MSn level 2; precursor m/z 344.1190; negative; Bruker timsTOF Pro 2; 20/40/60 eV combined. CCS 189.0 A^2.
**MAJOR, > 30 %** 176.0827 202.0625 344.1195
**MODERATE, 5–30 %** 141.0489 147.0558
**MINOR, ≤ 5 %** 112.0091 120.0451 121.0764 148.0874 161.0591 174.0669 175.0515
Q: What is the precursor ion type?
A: [M-H]-
Q: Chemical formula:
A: C16H19N5O2S
Q: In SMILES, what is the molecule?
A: [nH]1c(=O)cc2nc(C)c(CC(=O)Nc3nc(CC)c(C)s3)c(C)n12
